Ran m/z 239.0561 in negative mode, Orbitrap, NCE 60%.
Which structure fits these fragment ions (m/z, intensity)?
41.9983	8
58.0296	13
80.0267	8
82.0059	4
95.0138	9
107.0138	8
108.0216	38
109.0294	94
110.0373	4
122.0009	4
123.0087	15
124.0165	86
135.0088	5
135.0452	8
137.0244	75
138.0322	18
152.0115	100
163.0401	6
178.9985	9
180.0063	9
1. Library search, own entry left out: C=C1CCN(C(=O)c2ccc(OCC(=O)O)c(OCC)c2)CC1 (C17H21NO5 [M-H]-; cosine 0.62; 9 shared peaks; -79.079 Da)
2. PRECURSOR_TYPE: [M-H]-
3. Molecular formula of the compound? C11H12O6
4. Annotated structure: COc1c(O)cc2c(c1O)C(C(C)O)OC2=O
